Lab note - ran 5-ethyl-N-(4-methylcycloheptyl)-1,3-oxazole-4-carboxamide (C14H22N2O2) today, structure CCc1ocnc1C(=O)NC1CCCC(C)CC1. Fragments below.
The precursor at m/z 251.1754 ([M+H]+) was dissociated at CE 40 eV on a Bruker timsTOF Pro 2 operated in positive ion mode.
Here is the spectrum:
124.0399 100 = C6H6NO2+; 69.0700 8 = C5H9+; 68.0135 4 = C3H2NO+
